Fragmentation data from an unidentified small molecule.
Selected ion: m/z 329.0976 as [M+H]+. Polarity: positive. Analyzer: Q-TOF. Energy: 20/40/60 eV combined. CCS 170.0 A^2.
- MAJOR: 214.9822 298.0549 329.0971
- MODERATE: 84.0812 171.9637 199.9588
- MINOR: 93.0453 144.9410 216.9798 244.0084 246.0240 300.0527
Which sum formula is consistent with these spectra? C13H21BrN4O. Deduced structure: CNC1CCCN(C(=O)c2[nH]nc(C(C)C)c2Br)C1.
